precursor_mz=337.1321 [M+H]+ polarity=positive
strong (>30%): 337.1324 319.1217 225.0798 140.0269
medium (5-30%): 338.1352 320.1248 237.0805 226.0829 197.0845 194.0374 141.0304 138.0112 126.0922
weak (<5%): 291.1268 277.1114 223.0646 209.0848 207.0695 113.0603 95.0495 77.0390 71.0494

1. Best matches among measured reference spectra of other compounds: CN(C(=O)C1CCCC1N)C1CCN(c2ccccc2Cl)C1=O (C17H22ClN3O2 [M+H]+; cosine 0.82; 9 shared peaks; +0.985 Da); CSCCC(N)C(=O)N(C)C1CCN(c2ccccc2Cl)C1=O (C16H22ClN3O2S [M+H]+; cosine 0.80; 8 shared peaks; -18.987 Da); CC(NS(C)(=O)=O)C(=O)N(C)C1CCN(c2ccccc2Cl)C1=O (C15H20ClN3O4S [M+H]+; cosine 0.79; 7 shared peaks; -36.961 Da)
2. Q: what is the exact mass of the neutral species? 336.1241
3. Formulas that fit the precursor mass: C13H22F2N4S2 (-1.7 ppm), C17H21ClN2O3 (+2.2 ppm), C10H18ClFN8O2 (+6.8 ppm); 66 CHNOPSFCl formulas within 10 ppm
4. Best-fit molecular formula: C17H21ClN2O3
5. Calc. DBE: 8
6. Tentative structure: CN(CC1(CC(=O)O)CC1)C1CCN(c2ccccc2Cl)C1=O
7. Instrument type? Bruker timsTOF Pro 2
8. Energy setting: 20/40/60 eV combined
9. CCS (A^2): 174.4
